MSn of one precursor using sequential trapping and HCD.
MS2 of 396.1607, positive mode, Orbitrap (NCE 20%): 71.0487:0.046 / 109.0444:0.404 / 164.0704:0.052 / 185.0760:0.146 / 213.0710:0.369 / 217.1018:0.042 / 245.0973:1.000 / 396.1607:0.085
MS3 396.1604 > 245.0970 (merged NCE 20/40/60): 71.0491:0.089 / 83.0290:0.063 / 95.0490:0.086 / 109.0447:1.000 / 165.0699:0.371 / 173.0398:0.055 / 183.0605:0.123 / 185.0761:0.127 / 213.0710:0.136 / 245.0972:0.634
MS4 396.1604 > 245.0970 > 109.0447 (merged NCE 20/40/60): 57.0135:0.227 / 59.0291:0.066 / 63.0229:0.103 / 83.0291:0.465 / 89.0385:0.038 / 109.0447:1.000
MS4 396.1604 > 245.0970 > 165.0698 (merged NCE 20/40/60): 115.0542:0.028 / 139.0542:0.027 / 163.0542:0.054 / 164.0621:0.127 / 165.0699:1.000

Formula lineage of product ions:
C23H23FNO4+ -(C8H9NO2)-> C15H14FO2+ -(C8H8O2)-> C7H6F+
C23H23FNO4+ -(C8H9NO2)-> C15H14FO2+ -(C2H5FO2)-> C13H9+
ADDUCT: [M+H]+
FORMULA: C23H22FNO4
SMILES: COc1cccc(CNCc2ccc(C(=O)O)cc2)c1OCc1ccccc1F
